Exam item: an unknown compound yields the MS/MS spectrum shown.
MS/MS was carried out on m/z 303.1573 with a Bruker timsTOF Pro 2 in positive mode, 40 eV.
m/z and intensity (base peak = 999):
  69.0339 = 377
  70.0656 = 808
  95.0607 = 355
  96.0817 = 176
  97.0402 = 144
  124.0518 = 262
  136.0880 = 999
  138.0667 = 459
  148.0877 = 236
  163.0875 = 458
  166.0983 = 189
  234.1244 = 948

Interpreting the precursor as [M+H]+ gives M = 303.1573 - 1.0073, i.e. 302.1500 Da.
Note: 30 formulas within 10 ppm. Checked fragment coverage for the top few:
C11H19FN6O3 -0.8 ppm, 100%
C14H18N6O2 +3.0 ppm, 100%
C9H19ClN10 +5.8 ppm, 100%
No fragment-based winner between C14H18N6O2 and C9H19ClN10; C14H18N6O2 is assigned (+3.0 ppm, RDBE 9).
Main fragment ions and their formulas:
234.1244 C12H16N3O2+, loss of C2H3N3
163.0875 C9H11N2O+, loss of C5H8N4O
138.0667 C6H8N3O+, loss of C8H11N3O
136.0880 C7H10N3+, loss of C7H9N3O2
95.0607 C5H7N2+, loss of C9H12N4O2
70.0656 C4H8N+, loss of C10H11N5O2; pyrrolinium (proline/pyrrolidine immonium)
69.0339 C4H5O+, loss of C10H14N6O
Explained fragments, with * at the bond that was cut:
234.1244 *CCC(=O)N1CCCC1c1noc(C2CC2)n1
163.0875 *CCCC(*)c1noc(C2CC2)n1
138.0667 *c1nc(C2CCCN2*)no1
70.0656 *C1CCCN1*
Candidate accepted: O=C(CCn1ccnn1)N1CCCC1c1noc(C2CC2)n1, C14H18N6O2.
